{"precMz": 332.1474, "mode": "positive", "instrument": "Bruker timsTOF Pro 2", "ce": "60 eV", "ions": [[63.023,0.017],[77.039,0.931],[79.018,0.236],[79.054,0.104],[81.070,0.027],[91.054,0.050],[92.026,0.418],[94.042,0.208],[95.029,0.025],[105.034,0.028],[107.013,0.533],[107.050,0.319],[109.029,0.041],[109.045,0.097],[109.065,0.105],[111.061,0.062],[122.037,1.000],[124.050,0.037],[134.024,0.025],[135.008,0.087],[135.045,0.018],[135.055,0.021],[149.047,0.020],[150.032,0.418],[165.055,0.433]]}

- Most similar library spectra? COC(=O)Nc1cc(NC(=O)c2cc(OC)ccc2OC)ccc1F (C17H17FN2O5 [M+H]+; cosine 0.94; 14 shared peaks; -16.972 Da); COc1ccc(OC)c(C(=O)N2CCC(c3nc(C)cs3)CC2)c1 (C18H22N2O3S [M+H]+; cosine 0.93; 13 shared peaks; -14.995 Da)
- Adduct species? [M+H]+
- What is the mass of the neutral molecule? 331.1395
- Molecular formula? C16H20F3NO3
- Candidate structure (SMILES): COc1ccc(OC)c(C(=O)NC2CCCCC2C(F)(F)F)c1
